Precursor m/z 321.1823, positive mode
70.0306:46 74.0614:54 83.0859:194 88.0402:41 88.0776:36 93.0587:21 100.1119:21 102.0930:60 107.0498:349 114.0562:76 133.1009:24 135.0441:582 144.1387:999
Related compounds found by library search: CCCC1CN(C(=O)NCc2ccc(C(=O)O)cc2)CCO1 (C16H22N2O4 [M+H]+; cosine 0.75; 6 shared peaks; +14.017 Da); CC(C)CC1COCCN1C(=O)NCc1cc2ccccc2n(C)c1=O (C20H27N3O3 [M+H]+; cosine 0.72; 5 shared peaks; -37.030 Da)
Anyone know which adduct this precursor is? [M+H]+
Computed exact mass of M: 320.1736
From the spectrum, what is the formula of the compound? C17H24N2O4
Q: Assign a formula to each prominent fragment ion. 144.1387 C8H18NO+; 135.0441 C8H7O2+; 114.0562 C5H8NO2+; 107.0498 C7H7O+; 83.0859 C6H11+
Write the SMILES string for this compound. c1(CNC(=O)N2CCOCC2CC(C)C)ccc(C(=O)O)cc1
Which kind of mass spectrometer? Bruker timsTOF Pro 2
CE: 40 eV
